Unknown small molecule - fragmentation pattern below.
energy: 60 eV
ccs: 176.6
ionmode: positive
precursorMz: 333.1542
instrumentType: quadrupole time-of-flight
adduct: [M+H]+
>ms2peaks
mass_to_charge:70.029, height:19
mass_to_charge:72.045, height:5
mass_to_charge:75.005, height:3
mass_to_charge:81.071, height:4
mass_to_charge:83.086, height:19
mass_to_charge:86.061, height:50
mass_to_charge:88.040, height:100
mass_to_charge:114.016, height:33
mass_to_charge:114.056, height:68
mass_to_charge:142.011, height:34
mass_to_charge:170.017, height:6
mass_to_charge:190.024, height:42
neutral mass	332.1460
formula	C14H19F3N4O2
rdbe	6
smiles	CC(C)CC1COCCN1C(=O)Nc1ccc(C(F)(F)F)nn1
